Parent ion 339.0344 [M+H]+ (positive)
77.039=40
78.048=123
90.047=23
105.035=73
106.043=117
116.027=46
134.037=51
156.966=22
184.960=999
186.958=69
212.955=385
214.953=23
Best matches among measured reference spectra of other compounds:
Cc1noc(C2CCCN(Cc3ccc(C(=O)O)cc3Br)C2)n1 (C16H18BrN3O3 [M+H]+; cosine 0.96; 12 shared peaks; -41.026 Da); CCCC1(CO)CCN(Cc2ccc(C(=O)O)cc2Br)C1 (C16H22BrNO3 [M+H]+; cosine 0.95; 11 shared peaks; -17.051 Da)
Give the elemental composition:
C14H15BrN2O3
Diagnostic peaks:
105.035 = benzoyl, 77.039 = phenyl
Which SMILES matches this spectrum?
Cc1cc(CN(C)Cc2ccc(C(=O)O)cc2Br)no1
Give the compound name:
3-bromo-4-({methyl[(5-methyl-1,2-oxazol-3-yl)methyl]amino}methyl)benzoic acid
Instrument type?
Bruker timsTOF Pro 2
Which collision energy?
60 eV
Collision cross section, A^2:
168.5
